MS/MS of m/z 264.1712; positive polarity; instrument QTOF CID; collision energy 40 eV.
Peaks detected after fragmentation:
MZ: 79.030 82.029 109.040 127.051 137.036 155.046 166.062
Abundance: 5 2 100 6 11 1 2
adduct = [M+H]+
formula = C14H21N3O2
smiles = COc1cncc(C(=O)N2CC(C)(C)C2C(C)C)n1
